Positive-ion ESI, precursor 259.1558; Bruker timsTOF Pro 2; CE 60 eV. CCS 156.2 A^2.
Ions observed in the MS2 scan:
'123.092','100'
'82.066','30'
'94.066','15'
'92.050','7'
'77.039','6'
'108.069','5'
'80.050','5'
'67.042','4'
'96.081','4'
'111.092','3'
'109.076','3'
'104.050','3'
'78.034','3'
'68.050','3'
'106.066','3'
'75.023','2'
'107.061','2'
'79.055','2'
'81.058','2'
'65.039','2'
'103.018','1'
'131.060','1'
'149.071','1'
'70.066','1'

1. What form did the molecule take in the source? [M+H]+
2. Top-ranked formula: C14H18N4O
3. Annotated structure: Cc1nn(C)c(C)c1CNc1cccc(C(N)=O)c1
